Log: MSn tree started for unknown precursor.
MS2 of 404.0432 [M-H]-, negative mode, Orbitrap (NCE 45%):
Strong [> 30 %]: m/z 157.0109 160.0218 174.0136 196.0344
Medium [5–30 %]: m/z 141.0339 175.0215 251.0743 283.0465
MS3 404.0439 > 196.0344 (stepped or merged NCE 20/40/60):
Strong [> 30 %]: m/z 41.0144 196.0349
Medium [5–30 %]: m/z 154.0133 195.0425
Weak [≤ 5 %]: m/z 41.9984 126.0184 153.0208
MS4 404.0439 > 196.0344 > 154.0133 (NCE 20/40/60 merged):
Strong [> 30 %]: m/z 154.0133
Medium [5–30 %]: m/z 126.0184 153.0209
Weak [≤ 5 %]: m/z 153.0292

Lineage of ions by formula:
C19H15FNO4S2- -(C6H7FNO4S)-> C13H8S-
- Proposed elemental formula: C19H16FNO4S2
- Compound: ethyl 3-[(2-fluorophenyl)sulfamoyl]-4-phenylthiophene-2-carboxylate
- Assigned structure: CCOC(=O)c1scc(-c2ccccc2)c1S(=O)(=O)Nc1ccccc1F
